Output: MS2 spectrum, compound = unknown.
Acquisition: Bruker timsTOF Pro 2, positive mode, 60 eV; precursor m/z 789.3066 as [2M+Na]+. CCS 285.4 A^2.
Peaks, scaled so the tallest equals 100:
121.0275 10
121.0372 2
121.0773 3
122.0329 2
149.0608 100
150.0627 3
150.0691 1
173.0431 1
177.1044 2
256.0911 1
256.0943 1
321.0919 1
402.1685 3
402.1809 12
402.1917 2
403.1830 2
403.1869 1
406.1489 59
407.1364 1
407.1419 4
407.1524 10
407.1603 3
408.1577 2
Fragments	406.1489 C19H21N5NaO4+; 149.0608 C9H9O2+; 121.0275 C7H5O2+
Formula	C19H21N5O4
Rdbe	12
Groups	amide, benzene ring, morpholine, pyrazole
Smiles	CCOc1ccc(C(=O)N2CCOCC2c2noc(-c3cnn(C)c3)n2)cc1
